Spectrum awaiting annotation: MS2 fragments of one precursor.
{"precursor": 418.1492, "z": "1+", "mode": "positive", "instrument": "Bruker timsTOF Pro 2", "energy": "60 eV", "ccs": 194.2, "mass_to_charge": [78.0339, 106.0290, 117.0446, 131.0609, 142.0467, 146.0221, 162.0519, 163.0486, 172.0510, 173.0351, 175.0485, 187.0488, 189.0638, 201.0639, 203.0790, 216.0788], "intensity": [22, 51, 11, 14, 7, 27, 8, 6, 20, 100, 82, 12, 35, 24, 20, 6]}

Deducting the [M+H]+ adduct from the precursor gives 418.1492 - 1.0073 = 417.1419 Da.
Taking C20H18F3N5O2 from the 154 candidates at 10 ppm (+1.6 ppm error, RDBE 13).
Product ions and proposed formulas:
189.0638 C8H8F3N2+, loss of C12H11N3O2
175.0485 C7H6F3N2+, loss of C13H13N3O2
173.0351 C9H5N2O2+, loss of C11H14F3N3
146.0221 C6H3F3N+, loss of C14H16N4O2
106.0290 C6H4NO+, loss of C14H15F3N4O
Fragment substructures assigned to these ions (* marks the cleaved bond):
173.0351 *C(=O)c1cc(-c2cccnc2)on1
146.0221 *c1ccc(C(F)(F)F)cn1
Formula C20H18F3N5O2 - structure O=C(c1cc(-c2cccnc2)on1)N1CCCN(c2ccc(C(F)(F)F)cn2)CC1.
